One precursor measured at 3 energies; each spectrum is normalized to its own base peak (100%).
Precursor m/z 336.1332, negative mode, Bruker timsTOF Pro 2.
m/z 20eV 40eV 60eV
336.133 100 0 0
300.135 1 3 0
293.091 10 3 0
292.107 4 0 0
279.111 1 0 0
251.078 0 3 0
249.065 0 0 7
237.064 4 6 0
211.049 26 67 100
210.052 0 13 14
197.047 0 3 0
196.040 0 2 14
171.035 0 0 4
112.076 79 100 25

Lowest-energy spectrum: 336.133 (C17H17F3N3O-) on top. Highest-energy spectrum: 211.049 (C10H6F3N2-) on top.
ADDUCT	[M-H]-
FRAGMENTS	211.049 C10H6F3N2-, 196.040 C10H5F3N-, 112.076 C6H10NO-
FORMULA	C17H18F3N3O
SMILES	c1cnc2cc(C(F)(F)F)ccc2c1N1CCC(C)(C(=O)NC)C1
